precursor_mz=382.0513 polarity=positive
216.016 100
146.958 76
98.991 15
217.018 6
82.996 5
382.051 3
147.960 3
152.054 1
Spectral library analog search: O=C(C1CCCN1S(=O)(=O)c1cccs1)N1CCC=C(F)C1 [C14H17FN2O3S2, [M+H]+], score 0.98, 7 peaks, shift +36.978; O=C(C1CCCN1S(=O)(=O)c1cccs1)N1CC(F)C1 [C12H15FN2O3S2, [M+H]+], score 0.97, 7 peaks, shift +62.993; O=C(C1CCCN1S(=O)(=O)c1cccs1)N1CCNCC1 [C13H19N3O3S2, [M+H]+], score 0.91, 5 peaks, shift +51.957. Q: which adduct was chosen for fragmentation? [M+H]+. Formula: C13H14F3N3O3S2. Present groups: sulfonamide; pyrrolidine; thiophene; trifluoromethyl. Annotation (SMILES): O=S(=O)(c1cccs1)N1CCCC1c1nc(CCC(F)(F)F)no1. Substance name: 5-[1-(thiophene-2-sulfonyl)pyrrolidin-2-yl]-3-(3,3,3-trifluoropropyl)-1,2,4-oxadiazole. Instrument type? Bruker timsTOF Pro 2. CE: stepped 20/40/60 eV.
